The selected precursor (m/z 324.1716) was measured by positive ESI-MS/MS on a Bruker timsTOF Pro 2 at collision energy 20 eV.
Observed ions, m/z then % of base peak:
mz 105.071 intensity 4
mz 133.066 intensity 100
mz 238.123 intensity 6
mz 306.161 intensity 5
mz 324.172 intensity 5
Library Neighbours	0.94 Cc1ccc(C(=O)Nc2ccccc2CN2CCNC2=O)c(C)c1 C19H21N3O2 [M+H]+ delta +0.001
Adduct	[M+H]+
Neutral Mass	323.1634
Candidate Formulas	C17H26NO3P (-2.2 ppm), C19H21N3O2 (+2.9 ppm), C15H27ClFNO3 (-6.3 ppm), C16H22F5N (-9.0 ppm); 28 CHNOPSFCl formulas within 10 ppm
Formula	C19H21N3O2
Groups	amide, urea, benzene ring
Smiles	Cc1cccc(C(=O)Nc2ccccc2CN2CCNC2=O)c1C
Name	2,3-dimethyl-N-{2-[(2-oxoimidazolidin-1-yl)methyl]phenyl}benzamide
